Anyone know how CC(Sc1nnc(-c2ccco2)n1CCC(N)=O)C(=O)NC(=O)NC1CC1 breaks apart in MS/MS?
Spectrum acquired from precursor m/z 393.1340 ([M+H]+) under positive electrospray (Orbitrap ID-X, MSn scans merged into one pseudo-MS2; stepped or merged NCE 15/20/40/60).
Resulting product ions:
mz = [44.013,55.018,72.044,83.060,94.029,135.055,155.081,167.015,168.023,194.038,293.071,336.076]
rel = [0.28,0.06,0.72,0.02,0.19,0.04,0.08,0.16,0.05,0.37,0.18,1.00]
